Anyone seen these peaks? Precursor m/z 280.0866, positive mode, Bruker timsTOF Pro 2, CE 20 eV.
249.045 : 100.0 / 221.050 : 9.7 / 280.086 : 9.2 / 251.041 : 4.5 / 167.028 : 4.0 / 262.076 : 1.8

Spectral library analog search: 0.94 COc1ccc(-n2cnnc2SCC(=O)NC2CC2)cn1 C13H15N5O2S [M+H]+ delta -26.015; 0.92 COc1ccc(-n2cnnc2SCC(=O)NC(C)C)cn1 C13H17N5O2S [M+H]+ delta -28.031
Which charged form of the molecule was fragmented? [M+H]+
Monoisotopic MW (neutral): 279.0790
Possible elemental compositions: C11H13N5O2S (+1.2 ppm), C8H11F2N5O4 (+5.1 ppm), C10H17NO6S (+6.0 ppm); 31 CHNOPSFCl formulas within 10 ppm
Formula: C11H13N5O2S
Which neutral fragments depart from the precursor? CH5N (methylamine) to 249.045
SMILES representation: n1cc(-n2cnnc2SCC(=O)NC)ccc1OC
